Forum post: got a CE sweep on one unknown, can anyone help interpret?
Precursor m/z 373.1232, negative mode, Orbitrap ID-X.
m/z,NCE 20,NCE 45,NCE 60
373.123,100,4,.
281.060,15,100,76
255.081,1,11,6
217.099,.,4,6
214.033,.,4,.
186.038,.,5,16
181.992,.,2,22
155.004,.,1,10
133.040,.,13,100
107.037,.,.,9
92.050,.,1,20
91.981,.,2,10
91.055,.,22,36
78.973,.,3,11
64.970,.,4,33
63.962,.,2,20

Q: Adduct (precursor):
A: [M-H]-
Q: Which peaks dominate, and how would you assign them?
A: 281.060 C12H13N2O4S-, 255.081 C11H15N2O3S-, 186.038 C11H8NS-, 181.992 C7H4NO3S-, 155.004 C6H5NO2S-, 92.050 C6H6N-, 91.981 CH2NO2S-, 91.055 C7H7-
Q: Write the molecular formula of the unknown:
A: C19H22N2O4S
Q: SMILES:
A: N(CC1CCCO1)S(=O)(=O)c1ccc(NC(=O)Cc2ccccc2)cc1
Q: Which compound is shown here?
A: 2-phenyl-N-(4-{[(tetrahydro-2-furanylmethyl)amino]sulfonyl}phenyl)acetamide
